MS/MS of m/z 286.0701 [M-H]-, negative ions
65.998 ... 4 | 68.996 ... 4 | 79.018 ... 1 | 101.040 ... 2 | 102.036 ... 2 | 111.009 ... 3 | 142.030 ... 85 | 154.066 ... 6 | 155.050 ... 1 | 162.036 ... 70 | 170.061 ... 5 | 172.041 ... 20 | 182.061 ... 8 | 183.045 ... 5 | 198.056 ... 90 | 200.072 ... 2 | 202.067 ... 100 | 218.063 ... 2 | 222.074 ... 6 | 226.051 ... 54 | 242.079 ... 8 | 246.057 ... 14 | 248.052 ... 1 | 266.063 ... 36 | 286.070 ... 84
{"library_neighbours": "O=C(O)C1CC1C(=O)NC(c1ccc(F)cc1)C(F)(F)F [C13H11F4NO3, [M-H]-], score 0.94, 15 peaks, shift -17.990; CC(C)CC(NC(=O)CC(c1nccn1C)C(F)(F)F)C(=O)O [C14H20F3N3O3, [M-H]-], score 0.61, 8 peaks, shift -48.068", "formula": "C13H12F3NO3", "groups": "carboxylic acid; amide; benzene ring; trifluoromethyl", "smiles": "O=C(O)C1CC1C(=O)NC(c1ccccc1)C(F)(F)F", "name": "2-[(2,2,2-trifluoro-1-phenylethyl)carbamoyl]cyclopropane-1-carboxylic acid", "instrument": "Bruker timsTOF Pro 2", "collision_energy": "20/40/60 eV combined", "ccs": "159.4"}
